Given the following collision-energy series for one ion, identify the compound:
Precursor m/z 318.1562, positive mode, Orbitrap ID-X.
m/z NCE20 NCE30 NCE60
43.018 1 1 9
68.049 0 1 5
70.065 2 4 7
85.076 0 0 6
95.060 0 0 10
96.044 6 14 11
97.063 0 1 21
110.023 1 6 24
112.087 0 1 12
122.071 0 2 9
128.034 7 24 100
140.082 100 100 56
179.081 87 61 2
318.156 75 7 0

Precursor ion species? [M+H]+
So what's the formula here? C15H19N5O3
In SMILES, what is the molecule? Cc1cc(C(=O)N2CCC(Oc3cncc(N(C)C)n3)C2)no1
